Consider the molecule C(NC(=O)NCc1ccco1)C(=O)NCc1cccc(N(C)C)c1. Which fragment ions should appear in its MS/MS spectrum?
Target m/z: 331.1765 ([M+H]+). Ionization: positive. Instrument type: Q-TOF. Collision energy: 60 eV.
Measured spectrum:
134.097 | 100
91.055 | 48
119.073 | 28
118.066 | 23
133.088 | 17
81.034 | 16
93.070 | 15
77.039 | 14
